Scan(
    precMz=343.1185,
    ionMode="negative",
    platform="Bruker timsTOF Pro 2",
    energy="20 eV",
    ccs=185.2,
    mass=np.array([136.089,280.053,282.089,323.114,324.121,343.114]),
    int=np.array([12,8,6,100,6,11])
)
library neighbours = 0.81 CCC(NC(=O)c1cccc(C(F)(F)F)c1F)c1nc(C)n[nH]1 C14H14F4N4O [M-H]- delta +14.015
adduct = [M-H]-
candidate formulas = C15H16F4N4O (-0.7 ppm), C10H22FN4O6P (-0.9 ppm), C12H17FN6O5 (+3.9 ppm), C14H24Cl2F2N2O (+7.0 ppm); 77 CHNOPSFCl formulas within 10 ppm
formula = C15H16F4N4O
groups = amide, benzene ring, trifluoromethyl, aryl fluoride
smiles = Cc1nnc(C(NC(=O)c2cccc(C(F)(F)F)c2F)C(C)C)[nH]1
